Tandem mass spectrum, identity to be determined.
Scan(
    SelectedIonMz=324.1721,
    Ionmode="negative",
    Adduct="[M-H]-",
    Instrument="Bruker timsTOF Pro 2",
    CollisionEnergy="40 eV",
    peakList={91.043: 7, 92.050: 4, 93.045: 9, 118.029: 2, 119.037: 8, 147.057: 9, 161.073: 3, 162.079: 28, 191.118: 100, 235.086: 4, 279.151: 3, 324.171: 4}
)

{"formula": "C19H23N3O2", "smiles": "CCN(CC)C(=O)c1ccc(NC(=O)CCc2ccncc2)cc1"}
